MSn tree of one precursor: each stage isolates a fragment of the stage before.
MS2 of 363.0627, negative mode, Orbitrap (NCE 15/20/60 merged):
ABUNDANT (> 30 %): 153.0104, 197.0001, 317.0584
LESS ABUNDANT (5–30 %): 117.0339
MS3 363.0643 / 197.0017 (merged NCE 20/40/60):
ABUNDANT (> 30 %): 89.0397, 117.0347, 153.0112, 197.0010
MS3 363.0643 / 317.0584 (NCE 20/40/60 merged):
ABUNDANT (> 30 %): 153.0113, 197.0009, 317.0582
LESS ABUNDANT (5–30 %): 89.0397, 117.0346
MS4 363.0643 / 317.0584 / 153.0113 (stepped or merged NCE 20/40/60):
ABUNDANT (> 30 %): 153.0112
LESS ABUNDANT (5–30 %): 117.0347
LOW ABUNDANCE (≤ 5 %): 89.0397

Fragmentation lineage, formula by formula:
C18H16ClO6-, minus C9H10O3 gives C9H6ClO3-
C18H16ClO6-, minus CH2O2 gives C17H14ClO4-, minus C9H8O3 gives C8H6ClO-
How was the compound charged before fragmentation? [M+HCOO]-. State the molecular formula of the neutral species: C17H15ClO4. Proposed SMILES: O=C(C=Cc1ccc(Cl)c(O)c1)OCCc1cccc(O)c1.
